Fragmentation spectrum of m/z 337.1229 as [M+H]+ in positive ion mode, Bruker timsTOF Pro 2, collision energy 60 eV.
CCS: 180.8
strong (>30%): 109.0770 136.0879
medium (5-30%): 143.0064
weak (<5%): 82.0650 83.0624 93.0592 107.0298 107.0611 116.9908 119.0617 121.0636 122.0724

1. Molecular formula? C16H18ClFN4O
2. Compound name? N-[(4-chloro-3-fluorophenyl)methyl]-N,1-dimethyl-1H,4H,5H,6H,7H-pyrazolo[4,3-c]pyridine-4-carboxamide
3. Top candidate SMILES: CN(Cc1ccc(Cl)c(F)c1)C(=O)C1NCCc2c1cnn2C
